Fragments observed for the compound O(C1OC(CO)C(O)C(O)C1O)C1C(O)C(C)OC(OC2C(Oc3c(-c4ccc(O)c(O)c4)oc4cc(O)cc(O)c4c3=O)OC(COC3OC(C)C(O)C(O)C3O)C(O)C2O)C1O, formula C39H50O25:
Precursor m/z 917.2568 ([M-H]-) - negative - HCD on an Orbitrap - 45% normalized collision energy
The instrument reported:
Big peaks at m/z 300.0258 [C15H8O7-].
Mid-size peaks at m/z 151.0034 [C7H3O4-],178.9981,255.0285 [C14H7O5-],271.0235 [C14H7O6-],301.0337 [C15H9O7-].
Small peaks at m/z 299.0184 [C15H7O7-].
